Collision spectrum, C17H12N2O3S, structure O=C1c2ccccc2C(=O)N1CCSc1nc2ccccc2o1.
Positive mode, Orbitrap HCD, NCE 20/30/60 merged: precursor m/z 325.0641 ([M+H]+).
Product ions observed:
# 30-100%
174.0550 [C10H8NO2+]; 147.0438
# 5-30%
130.0285 [C8H4NO+]; 129.0332 [C9H5O+]; 325.0644 [C17H13N2O3S+]
# 0-5%
133.0282 [C8H5O2+]
